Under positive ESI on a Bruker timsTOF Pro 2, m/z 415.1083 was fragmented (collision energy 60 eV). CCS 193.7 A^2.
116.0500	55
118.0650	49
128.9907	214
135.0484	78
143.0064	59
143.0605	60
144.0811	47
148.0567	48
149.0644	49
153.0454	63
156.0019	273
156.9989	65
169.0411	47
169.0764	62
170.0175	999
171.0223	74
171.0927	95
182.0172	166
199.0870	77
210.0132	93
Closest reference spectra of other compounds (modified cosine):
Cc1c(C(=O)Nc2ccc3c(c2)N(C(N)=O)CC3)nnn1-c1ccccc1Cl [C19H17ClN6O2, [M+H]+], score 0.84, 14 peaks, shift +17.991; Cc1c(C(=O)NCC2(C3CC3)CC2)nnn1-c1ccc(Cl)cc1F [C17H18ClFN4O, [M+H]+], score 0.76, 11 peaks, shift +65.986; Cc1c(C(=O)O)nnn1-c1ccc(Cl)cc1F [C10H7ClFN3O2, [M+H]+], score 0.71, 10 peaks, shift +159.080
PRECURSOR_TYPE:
[M+H]+
Formula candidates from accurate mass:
C19H16ClFN6O2 (+0.7 ppm), C25H19O4P (-2.6 ppm), C21H19ClN2O5 (+6.7 ppm), C10H17F3N10OS2 (+7.2 ppm), C15H14N10O3S (+9.5 ppm); 242 CHNOPSFCl formulas within 10 ppm
Best-fit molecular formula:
C19H16ClFN6O2
Assigned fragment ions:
143.0605 C9H7N2+; 128.9907 C6H3ClF+; 116.0500 C8H6N+
Product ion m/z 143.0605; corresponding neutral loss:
C10H10ClFN4O2
Unsaturation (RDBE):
14
Which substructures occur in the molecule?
amide; urea; benzene ring; aryl fluoride; aryl chloride
Molecular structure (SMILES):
c1c(NC(=O)c2nnn(-c3ccc(Cl)cc3F)c2C)ccc2c1N(C(N)=O)CC2
